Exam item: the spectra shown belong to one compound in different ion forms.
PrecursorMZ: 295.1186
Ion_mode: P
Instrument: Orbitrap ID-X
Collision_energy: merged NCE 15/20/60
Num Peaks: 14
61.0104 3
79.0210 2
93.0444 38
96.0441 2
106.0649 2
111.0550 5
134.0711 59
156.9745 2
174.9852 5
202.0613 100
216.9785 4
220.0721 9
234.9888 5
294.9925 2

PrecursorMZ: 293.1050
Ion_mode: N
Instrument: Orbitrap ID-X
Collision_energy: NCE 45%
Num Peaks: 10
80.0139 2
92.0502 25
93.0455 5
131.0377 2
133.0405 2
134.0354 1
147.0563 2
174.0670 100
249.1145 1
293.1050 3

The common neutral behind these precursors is 294.1113 from 295.1186 as [M+H]+; 294.1123 from 293.1050 as [M-H]-.
Formula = C16H14N4O2
Fragments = from the [M+H]+ precursor, 202.0613 C10H8N3O2+; 134.0711 C7H8N3+
Smiles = Cc1[nH]n(-c2ccccn2)c(=O)c1C(=O)Nc1ccccc1
Name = DMT1 blocker 1
